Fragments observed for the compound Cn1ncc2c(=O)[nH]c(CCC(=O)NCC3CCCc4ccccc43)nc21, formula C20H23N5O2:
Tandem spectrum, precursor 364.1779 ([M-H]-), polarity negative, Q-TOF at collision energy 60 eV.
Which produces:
5-30%: 160.0391 162.0550 148.0401 79.0306 163.0617 177.0777 120.0435. >30%: 175.0628.
Ion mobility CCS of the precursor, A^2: 190.9
